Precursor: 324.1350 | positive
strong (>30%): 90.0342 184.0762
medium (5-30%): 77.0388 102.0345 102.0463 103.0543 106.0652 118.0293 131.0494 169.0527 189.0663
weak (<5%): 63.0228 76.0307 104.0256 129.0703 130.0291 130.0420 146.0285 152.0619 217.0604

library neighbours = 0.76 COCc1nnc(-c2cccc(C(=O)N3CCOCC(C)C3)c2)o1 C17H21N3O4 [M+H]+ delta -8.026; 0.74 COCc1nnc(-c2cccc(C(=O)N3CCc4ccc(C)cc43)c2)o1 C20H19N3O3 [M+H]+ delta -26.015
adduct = [M+H]+
formula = C18H17N3O3
smiles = COCc1nnc(-c2cccc(C(=O)N(C)c3ccccc3)c2)o1
name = 3-[5-(methoxymethyl)-1,3,4-oxadiazol-2-yl]-N-methyl-N-phenylbenzamide
instrument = Bruker timsTOF Pro 2
collision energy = 60 eV
ccs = 179.7
